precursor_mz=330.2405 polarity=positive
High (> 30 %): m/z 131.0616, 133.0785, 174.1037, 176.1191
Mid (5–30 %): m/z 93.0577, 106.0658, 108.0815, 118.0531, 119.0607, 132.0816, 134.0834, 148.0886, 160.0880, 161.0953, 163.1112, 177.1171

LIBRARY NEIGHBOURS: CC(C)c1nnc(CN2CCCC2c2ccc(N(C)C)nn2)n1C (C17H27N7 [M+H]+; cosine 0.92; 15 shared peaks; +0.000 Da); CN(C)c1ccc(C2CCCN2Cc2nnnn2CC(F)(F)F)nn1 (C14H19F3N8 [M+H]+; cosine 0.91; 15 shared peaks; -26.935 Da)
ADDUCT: [M+H]+
CANDIDATE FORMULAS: C19H30F3N (+0.6 ppm), C17H27N7 (+1.3 ppm), C16H31N3O4 (+5.4 ppm), C17H32FN3S (+9.5 ppm); 10 CHNOPSFCl formulas within 10 ppm
FORMULA: C17H27N7
SMILES: CC(C)Cn1ncnc1CN1CCCC1c1ccc(N(C)C)nn1
INSTRUMENT: Bruker timsTOF Pro 2
COLLISION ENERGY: 60 eV
CCS: 183.0
